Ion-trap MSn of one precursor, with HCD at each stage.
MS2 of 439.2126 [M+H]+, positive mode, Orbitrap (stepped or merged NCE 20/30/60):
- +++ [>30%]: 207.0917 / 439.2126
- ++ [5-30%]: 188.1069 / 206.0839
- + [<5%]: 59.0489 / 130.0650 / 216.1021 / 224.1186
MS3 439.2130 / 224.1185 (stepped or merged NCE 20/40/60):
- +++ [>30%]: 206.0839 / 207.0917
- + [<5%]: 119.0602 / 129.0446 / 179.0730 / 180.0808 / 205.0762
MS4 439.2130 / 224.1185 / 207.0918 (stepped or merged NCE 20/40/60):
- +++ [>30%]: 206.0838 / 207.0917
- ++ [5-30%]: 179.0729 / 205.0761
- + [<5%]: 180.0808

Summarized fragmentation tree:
C27H27N4O2+, minus C13H13NO2 gives C14H14N3+, minus H3N gives C14H11N2+
What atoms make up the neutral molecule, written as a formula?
C27H26N4O2
Tentative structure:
COCCn1cc(CC(=O)NC(c2ccccc2)c2nc3ccccc3[nH]2)c2ccccc21
